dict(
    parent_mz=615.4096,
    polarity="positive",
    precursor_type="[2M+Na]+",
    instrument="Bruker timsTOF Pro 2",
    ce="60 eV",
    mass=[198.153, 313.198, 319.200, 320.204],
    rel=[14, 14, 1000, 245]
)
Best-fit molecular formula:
C16H28N2O3
Structural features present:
amide, alcohol, tertiary amine
Any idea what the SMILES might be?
CC1(C)CC(O)CCN(C(=O)C2CN(C3CCOC3)C2)C1
Q: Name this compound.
6,6-dimethyl-1-[1-(oxolan-3-yl)azetidine-3-carbonyl]azepan-4-ol
